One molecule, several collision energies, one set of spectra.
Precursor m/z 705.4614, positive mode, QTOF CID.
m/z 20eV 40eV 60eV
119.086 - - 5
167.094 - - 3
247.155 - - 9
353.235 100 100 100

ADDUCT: [2M+H]+
FORMULA: C21H28N4O
SMILES: Cc1ccc(C2(CNC(=O)C3CCc4nncn4C3)CCCC2)c(C)c1
